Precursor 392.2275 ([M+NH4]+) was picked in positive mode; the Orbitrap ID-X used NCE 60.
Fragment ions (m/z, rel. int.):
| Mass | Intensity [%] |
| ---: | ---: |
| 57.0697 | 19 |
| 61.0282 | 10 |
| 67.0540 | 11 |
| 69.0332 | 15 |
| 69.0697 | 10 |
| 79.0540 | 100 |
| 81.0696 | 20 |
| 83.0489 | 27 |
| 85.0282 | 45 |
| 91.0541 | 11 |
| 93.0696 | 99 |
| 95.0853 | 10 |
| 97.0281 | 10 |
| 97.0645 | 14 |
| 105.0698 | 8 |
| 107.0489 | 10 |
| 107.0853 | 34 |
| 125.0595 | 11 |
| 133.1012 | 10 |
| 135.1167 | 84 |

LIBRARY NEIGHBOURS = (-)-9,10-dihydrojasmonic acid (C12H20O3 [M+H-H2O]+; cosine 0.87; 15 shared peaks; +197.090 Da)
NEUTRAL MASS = 374.1941
CANDIDATE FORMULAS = C18H30O8 (-1.1 ppm), C12H31N4O7P (+1.7 ppm), C13H27N8O3P (-1.9 ppm), C15H30N6OS2 (+3.8 ppm); 34 CHNOPSFCl formulas within 5 ppm
FORMULA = C18H30O8
DIAGNOSTIC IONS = 57.0697 = butyl cation
CLASS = Fatty Acyls / Fatty acyl glycosides
NP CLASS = Fatty acids / Octadecanoids / Jasmonic acids
SMILES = CCC=CCC1C(CC(=O)O)CCC1OC1OC(CO)C(O)C(O)C1O
REPORTED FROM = Perilla frutescens
